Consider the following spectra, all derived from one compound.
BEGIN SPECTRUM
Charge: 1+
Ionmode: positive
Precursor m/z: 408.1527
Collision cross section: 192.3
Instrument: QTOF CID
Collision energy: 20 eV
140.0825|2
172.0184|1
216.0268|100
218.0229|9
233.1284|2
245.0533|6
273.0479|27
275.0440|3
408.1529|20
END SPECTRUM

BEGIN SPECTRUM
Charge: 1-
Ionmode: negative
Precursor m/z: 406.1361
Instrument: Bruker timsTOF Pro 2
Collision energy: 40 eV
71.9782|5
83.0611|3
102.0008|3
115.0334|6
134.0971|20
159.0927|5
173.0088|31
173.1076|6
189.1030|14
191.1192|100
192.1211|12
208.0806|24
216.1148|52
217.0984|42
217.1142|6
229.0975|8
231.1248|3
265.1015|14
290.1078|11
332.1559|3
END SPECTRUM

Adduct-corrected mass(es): 407.1454 from 408.1527 as [M+H]+; 407.1434 from 406.1361 as [M-H]-.
FORMULA	C18H25N5O2S2
FRAGMENTS	from the [M+H]+ precursor, 245.0533 C8H13N4OS2+, 216.0268 C7H10N3OS2+
SMILES	Cc1cc(C)c(NC(=O)CNC(=O)CSc2nnc(NC(C)C)s2)c(C)c1
